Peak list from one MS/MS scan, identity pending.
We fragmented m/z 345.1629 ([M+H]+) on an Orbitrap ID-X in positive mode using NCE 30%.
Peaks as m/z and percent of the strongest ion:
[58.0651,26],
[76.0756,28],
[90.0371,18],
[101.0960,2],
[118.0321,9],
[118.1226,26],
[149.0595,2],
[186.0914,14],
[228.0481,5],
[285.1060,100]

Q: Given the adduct [M+H]+, what is the neutral mass? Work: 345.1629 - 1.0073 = 344.1556 Da.
Mass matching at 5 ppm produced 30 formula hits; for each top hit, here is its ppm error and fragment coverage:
C9H22F2N8O2S +0.5 ppm, 99%
C19H24N2O2S -0.7 ppm, 100%
C10H26FN6O2PS -1.0 ppm, 99%
C11H26ClFN6OS -1.5 ppm, 99%
C12H21FN8OS +3.8 ppm, 99%
Assigned: C19H24N2O2S; ppm error -0.7; rings + double bonds 9.
Taking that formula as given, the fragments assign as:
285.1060 C16H17N2OS+, loss of C3H8O
186.0914 C12H12NO+, loss of C7H13NOS
118.1226 C6H16NO+, loss of C13H9NOS
118.0321 C4H8NOS+, loss of C15H17NO
90.0371 C3H8NS+, loss of C16H17NO2
76.0756 C3H10NO+, loss of C16H15NOS
58.0651 C3H8N+, loss of C16H17NO2S
Substructures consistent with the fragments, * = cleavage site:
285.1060 *CCCNC(=S)Nc1ccc(Oc2ccccc2)cc1
186.0914 *Nc1ccc(Oc2ccccc2)cc1
118.1226 *NCCCOC(C)C
118.0321 *OCCCNC(*)=S
So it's CC(C)OCCCNC(=S)Nc1ccc(Oc2ccccc2)cc1, which fits C19H24N2O2S.
